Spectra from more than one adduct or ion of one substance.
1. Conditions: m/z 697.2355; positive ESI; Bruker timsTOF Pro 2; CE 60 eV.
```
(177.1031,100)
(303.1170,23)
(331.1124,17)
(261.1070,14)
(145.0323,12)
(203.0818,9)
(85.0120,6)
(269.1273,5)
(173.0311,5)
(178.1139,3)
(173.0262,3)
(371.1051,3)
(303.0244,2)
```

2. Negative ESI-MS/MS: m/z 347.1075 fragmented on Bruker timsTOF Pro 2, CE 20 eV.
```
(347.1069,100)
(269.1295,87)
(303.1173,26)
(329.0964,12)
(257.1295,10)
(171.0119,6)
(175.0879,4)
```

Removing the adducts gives 348.1141 from 697.2355 as [2M+H]+, 348.1148 from 347.1075 as [M-H]-.
What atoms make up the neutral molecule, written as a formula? C17H20N2O4S. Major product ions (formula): from the [M-H]- precursor, 329.0964 C17H17N2O3S-, 303.1173 C16H19N2O2S-, 269.1295 C16H17N2O2-, 257.1295 C15H17N2O2-, 171.0119 C7H7O3S-. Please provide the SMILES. O=C(CC1(C(=O)O)CCSC1)Nc1cccc(N2CCCC2=O)c1.
